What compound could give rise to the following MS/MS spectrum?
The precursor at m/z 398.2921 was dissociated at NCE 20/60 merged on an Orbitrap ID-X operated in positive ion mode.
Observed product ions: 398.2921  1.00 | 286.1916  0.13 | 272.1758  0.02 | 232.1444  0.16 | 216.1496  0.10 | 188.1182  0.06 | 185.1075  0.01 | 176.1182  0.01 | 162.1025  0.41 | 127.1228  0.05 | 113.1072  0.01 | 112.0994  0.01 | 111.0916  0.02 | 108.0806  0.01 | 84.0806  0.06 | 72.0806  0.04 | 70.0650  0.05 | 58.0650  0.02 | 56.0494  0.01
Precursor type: [M+H]+. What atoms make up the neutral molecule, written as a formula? C23H35N5O. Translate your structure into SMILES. C(C#CCOC1CCN(c2ncnc3c2CCCC3)CC1)N1CCN(CC)CC1.
